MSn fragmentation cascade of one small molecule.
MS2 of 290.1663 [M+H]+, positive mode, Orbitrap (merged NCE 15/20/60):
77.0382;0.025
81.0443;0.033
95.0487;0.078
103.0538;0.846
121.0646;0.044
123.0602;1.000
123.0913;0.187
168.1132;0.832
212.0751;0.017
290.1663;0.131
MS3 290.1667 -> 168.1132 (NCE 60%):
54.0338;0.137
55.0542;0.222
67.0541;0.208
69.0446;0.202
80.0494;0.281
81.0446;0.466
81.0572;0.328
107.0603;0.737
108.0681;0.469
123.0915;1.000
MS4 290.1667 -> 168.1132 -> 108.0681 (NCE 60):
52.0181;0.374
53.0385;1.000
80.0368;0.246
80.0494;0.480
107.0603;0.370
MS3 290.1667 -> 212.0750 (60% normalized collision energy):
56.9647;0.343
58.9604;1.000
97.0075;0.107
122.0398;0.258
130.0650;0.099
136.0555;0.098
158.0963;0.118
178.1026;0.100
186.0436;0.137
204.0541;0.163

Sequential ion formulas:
C16H21FN3O+ -(C8H7F)-> C8H14N3O+ -(C2H6NO)-> C6H8N2+
Molecular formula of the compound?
C16H20FN3O
Resolved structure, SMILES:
CC(C)c1cnn(CC(=O)NC(C)c2ccc(F)cc2)c1
